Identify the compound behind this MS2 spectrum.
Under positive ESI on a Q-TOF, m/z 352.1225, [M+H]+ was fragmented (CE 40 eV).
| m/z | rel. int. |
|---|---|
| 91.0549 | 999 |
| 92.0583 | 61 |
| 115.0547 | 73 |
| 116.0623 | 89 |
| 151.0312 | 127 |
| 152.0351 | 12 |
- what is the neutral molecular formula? C20H18ClN3O
- SMILES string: O=C(Nc1ccnn1Cc1ccccc1)C1(c2cccc(Cl)c2)CC1
